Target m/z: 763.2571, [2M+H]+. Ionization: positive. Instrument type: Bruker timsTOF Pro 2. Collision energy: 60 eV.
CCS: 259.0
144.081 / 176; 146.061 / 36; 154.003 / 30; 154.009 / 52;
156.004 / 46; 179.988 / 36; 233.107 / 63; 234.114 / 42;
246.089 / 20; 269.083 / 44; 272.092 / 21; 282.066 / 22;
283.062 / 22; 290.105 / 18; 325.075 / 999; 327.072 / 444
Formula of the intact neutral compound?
C21H20ClN3O2
Which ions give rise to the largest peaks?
233.107 C16H13N2+; 146.061 C9H8NO+; 144.081 C10H10N+
What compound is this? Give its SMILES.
Cn1cc(CC(=O)Nc2ccc(Cl)c(C(=O)NC3CC3)c2)c2ccccc21
